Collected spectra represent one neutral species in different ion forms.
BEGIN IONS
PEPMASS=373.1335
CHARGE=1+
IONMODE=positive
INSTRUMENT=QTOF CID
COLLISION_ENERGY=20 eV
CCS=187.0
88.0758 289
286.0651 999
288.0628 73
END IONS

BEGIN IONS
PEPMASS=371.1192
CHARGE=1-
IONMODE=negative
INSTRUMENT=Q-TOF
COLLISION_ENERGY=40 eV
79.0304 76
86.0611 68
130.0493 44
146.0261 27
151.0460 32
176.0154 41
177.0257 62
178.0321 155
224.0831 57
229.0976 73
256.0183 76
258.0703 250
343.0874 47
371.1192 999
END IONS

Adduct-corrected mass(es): 372.1262 from 373.1335 as [M+H]+, 372.1265 from 371.1192 as [M-H]-.
{"formula": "C18H20N4O3S", "fragments": "from the [M-H]- precursor, 258.0703 C13H12N3OS-, 256.0183 C12H6N3O2S-, 178.0321 C9H8NOS-, 86.0611 C4H8NO-, 79.0304 C4H3N2-", "smiles": "O=C(Nc1sc2c(c1C(=O)N1CCOCC1)CCCC2)c1cnccn1", "name": "N-[3-(morpholine-4-carbonyl)-4,5,6,7-tetrahydro-1-benzothiophen-2-yl]pyrazine-2-carboxamide"}
